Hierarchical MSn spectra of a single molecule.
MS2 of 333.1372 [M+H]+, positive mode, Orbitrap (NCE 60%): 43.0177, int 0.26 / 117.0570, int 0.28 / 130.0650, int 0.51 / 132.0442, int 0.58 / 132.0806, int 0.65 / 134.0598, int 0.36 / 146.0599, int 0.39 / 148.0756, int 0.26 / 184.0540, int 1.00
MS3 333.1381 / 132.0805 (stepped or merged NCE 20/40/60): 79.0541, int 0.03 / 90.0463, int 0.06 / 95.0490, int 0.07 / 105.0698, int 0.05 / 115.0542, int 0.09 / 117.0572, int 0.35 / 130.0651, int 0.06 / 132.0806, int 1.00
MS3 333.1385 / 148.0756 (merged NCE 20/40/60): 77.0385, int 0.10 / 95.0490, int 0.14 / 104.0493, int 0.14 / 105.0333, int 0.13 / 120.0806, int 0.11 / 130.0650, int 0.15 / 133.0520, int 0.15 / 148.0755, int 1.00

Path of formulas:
C16H21N4O2S+, minus C7H11N3O2S gives C9H10N+
C16H21N4O2S+, minus C7H11N3OS gives C9H10NO+
{"formula": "C16H20N4O2S", "smiles": "C(CC)Cc1nnc(NC(=O)N2CC(CO)c3ccccc32)s1"}
